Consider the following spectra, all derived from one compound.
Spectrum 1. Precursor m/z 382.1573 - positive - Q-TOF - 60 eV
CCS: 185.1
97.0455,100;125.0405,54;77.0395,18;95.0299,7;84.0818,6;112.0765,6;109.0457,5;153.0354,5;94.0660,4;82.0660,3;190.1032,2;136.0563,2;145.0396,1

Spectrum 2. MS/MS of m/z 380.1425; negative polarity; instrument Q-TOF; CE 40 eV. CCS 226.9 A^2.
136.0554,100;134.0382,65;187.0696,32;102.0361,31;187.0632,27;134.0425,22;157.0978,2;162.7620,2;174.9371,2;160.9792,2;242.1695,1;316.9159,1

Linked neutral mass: 381.1500 from 382.1573 as [M+H]+, 381.1498 from 380.1425 as [M-H]-
formula	C21H20FN3O3
fragments	from the [M-H]- precursor, 187.0632 C11H9NO2-; 136.0554 C8H7FN-; 134.0425 C8H5FN-
smiles	O=C(O)C(c1ccc(F)cc1)N1CCC(c2nc(-c3ccccc3)no2)CC1
